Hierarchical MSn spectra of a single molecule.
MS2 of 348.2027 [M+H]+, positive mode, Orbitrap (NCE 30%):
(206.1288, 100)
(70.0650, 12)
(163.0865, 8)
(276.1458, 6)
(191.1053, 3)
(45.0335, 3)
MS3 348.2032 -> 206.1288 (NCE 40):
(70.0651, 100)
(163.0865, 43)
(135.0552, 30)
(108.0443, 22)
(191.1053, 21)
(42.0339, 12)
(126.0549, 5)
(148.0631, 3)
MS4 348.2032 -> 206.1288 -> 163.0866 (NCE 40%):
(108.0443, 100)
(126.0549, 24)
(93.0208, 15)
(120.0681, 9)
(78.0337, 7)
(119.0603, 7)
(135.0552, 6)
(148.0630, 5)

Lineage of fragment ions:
C17H26N5O3+ -(C6H10N2O2)-> C11H16N3O+ -(C2H5N)-> C9H11N2O+
Formula:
C17H25N5O3
Molecular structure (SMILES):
CCOC(C)c1noc(CN2CCN(c3cncc(OC)c3)CC2)n1
